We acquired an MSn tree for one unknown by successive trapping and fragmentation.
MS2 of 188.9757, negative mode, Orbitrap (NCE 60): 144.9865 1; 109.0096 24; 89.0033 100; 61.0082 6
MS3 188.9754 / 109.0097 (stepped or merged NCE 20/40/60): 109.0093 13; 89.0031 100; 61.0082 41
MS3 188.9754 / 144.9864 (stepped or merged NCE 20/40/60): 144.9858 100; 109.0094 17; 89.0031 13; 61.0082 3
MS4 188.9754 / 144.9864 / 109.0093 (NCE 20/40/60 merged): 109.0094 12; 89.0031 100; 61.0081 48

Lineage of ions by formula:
C7H3ClFO3-, minus CHClO2 gives C6H2FO-
C7H3ClFO3-, minus CO2 gives C6H3ClFO-, minus ClH gives C6H2FO-
Name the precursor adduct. [M-H]-
Molecular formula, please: C7H4ClFO3
In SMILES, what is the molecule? O=C(O)c1cc(F)cc(Cl)c1O
